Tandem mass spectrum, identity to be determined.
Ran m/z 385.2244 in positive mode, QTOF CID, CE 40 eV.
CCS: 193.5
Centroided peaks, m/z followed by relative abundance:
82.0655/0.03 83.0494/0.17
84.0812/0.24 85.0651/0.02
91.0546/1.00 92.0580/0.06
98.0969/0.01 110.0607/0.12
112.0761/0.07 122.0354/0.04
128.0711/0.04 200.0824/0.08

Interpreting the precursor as [M+H]+ gives M = 385.2244 - 1.0073, i.e. 384.2171 Da.
Got 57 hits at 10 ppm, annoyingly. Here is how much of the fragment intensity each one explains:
C18H29FN4O4 -0.4 ppm, 100%
C19H33N2O4P -1.7 ppm, 100%
C21H28N4O3 +2.6 ppm, 100%
Candidate C21H28N4O3 preferred (+2.6 ppm, RDBE 10); candidates such as C18H29FN4O4 achieve the same coverage only with more heteroatom kinds.
Explained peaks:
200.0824 C11H10N3O+, loss of C10H19NO2
128.0711 C6H10NO2+, loss of C15H19N3O
112.0761 C6H10NO+, loss of C15H19N3O2
110.0607 C6H8NO+, loss of C15H21N3O2
91.0546 C7H7+, loss of C14H22N4O3; benzyl/tropylium
84.0812 C5H10N+, loss of C16H19N3O3; tetrahydropyridinium (piperidine type)
83.0494 C5H7O+, loss of C16H22N4O2
Output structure c1ccc(Cn2cc(NC(=O)N3CCC(OCC4CCOC4)CC3)cn2)cc1, formula C21H28N4O3.
